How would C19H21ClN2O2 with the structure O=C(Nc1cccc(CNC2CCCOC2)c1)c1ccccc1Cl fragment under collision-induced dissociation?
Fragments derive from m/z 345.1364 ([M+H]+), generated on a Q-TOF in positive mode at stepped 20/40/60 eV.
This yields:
# Tall [above 30% of base peak]
132.0447, 138.9947, 244.0528, 345.1369
# Medium [5-30%]
77.0388, 104.0495, 110.9998, 165.0703, 166.0764, 180.0812, 208.0761, 209.0834
# Short [below 5%]
181.0879
Ion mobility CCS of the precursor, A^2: 187.8
